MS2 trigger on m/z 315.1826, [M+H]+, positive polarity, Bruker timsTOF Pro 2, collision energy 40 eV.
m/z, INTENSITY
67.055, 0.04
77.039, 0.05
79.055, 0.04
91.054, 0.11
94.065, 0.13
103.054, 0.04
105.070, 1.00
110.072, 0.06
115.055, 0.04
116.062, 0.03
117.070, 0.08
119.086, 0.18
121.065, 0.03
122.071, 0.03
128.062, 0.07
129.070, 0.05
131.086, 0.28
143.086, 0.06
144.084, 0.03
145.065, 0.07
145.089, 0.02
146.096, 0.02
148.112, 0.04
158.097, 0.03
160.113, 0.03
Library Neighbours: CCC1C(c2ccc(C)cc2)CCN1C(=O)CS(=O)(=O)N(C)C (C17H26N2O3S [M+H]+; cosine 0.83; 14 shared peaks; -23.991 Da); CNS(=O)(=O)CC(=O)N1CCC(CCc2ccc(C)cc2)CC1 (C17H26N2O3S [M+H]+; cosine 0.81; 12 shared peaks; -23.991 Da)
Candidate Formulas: C17H22N4O2 (+3.3 ppm), C12H23ClN8 (+6.1 ppm), C12H20F2N8 (-8.2 ppm), C10H19FN10O (+8.2 ppm); 27 CHNOPSFCl formulas within 10 ppm
Formula: C17H22N4O2
Diagnostic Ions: 91.054 = benzyl/tropylium; 77.039 = phenyl
Groups: amide, alcohol, benzene ring
Smiles: Cc1ccccc1CC(CO)NC(=O)Cn1cc(C2CC2)nn1
